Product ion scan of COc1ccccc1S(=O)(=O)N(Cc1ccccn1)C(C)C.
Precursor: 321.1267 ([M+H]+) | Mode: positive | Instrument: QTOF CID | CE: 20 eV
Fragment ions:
tall [>30%]:
279.081; 321.128
medium [5-30%]:
171.023; 281.078
short [<5%]:
107.061; 261.070
